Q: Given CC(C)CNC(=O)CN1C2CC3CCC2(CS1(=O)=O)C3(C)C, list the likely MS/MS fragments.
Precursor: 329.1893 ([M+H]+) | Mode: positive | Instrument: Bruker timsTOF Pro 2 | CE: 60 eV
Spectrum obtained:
large: m/z 77.039,79.055,91.055,93.071,107.086
medium: m/z 81.070,105.071,135.118
Collision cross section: 177.6
